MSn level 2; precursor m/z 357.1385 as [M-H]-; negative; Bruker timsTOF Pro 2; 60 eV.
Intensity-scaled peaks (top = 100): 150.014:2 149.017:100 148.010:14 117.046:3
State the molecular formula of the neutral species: C18H22N4O2S. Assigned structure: O=C(CN1CCC(N2CCCC2=O)CC1)Nc1nc2ccccc2s1.
